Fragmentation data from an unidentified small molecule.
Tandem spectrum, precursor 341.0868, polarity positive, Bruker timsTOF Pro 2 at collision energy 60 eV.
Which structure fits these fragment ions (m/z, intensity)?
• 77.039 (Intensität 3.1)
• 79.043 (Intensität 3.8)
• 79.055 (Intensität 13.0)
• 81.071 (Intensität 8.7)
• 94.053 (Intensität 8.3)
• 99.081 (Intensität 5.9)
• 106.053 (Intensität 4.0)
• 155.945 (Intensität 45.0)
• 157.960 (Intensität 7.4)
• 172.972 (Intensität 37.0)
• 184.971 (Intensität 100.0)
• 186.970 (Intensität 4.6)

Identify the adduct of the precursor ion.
[M+H]+
Q: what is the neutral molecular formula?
C15H21BrN2O2
Compound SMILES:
CCCC(=O)N(CC1CCOCC1)c1ccc(Br)cn1
What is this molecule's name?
N-(5-bromopyridin-2-yl)-N-[(oxan-4-yl)methyl]butanamide
